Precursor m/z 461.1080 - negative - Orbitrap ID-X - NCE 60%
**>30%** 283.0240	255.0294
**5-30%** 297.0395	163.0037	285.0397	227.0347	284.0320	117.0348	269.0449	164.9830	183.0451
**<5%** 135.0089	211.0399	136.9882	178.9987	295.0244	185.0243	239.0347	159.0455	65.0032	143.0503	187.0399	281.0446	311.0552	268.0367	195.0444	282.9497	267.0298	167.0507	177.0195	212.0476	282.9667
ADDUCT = [M-H]-
NEUTRAL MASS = 462.1162
FORMULA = C22H22O11
PRECURSOR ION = C22H21O11-
NAME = Homoplantaginin
SMILES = COc1c(OC2OC(CO)C(O)C(O)C2O)cc2oc(-c3ccc(O)cc3)cc(=O)c2c1O
